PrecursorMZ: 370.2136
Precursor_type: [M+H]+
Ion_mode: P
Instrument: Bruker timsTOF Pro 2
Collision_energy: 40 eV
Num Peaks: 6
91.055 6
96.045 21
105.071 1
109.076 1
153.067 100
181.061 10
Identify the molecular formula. C21H27N3O3
Please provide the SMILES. Cc1cn(C)c(=O)n(CC(=O)NCC2(c3ccccc3)CCCCC2)c1=O
